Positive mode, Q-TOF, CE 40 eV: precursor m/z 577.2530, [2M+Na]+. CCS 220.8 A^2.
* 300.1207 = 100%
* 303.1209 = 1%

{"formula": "C15H19NO4", "rdbe": "7"}
